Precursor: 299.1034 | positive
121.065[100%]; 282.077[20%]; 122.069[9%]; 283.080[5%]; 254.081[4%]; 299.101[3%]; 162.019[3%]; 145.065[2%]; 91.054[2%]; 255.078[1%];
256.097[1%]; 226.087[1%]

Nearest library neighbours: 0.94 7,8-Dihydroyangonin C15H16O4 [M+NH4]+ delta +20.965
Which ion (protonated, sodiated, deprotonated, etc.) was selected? [M+H]+
Neutral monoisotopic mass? 298.0954
What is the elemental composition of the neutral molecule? C16H14N2O4
Label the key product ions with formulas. 282.077 C16H12NO4+, 121.065 C8H9O+
Substructure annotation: amide; methoxy; benzene ring; furan
Propose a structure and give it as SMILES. COc1cccc(CNC(=O)c2ncoc2-c2ccco2)c1
MS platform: Bruker timsTOF Pro 2
CE: 20 eV
CCS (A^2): 166.2
